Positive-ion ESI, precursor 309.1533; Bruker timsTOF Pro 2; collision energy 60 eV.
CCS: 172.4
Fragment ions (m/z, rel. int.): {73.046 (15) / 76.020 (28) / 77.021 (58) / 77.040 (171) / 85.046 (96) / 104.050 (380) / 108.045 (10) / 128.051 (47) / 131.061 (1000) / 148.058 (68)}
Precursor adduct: [M+H]+. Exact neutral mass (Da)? 308.1449. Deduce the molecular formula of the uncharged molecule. C15H18F2N4O. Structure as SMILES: CN(Cc1nc2ccccc2[nH]1)C(=O)N1CCC(F)(F)CC1.
